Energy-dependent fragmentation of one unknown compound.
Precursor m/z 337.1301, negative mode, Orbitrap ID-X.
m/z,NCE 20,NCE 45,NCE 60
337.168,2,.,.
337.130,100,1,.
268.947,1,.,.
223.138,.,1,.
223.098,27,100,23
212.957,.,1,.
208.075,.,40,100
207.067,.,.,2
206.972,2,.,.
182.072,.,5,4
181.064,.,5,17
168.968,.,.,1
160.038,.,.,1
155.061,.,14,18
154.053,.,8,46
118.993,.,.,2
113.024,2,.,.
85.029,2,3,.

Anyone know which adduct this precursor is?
[M-H]-
Key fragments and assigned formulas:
223.098 C13H11N4-
Molecular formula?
C18H18N4O3
Tentative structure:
C1COCC1(O)C(=O)Nc1cnc2c(c1)c(C)nn2-c1ccccc1
